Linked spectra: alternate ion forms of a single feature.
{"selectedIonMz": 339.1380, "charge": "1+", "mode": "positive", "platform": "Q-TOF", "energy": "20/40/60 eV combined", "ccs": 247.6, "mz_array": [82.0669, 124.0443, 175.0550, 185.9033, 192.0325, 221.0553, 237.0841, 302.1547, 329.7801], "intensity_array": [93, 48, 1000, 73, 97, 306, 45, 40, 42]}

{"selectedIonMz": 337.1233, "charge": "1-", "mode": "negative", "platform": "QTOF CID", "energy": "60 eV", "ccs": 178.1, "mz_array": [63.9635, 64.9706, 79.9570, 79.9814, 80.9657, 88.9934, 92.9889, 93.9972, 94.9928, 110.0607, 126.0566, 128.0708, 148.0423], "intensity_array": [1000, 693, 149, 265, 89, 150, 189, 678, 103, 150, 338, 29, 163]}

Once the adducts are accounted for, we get 338.1307 from 339.1380 as [M+H]+; 338.1306 from 337.1233 as [M-H]-.
Q: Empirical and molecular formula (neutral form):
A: C16H22N2O4S
Q: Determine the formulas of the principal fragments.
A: from the [M+H]+ precursor, 192.0325 C6H10NO4S+; 82.0669 C5H8N+
Q: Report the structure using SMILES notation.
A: C1(c2ccccc2)C(C)CN1S(=O)(=O)N1CCC(C(=O)O)CC1
Q: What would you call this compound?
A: 1-[(3-methyl-2-phenylazetidin-1-yl)sulfonyl]piperidine-4-carboxylic acid
